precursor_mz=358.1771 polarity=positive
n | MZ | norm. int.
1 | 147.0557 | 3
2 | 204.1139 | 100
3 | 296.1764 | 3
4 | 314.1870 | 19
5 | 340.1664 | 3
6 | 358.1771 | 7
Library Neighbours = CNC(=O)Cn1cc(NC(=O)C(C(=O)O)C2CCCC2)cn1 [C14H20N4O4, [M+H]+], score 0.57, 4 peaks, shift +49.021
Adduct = [M+H]+
Formula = C19H23N3O4
Smiles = CCN(Cc1nc2ccccc2c(=O)[nH]1)C(=O)C(C(=O)O)C1CCCC1
Instrument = Bruker timsTOF Pro 2
Collision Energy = 20 eV
Ccs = 185.2
